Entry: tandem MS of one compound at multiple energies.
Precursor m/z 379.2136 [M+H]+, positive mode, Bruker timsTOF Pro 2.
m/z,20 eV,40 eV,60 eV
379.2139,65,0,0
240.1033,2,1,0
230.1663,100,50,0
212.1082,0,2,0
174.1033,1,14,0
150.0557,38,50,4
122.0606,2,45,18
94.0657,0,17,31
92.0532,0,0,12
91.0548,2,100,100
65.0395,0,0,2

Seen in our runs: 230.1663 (C14H20N3+) tops the low-energy scan, 91.0548 (C7H7+) tops the high-energy scan.
1. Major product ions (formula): 230.1663 C14H20N3+; 174.1033 C10H12N3+; 150.0557 C8H8NO2+; 122.0606 C7H8NO+; 94.0657 C6H8N+; 91.0548 C7H7+
2. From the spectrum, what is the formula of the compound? C22H26N4O2
3. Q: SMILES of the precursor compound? Cc1ccn(CC(=O)Nc2cc(C(C)(C)C)nn2Cc2ccccc2)c(=O)c1
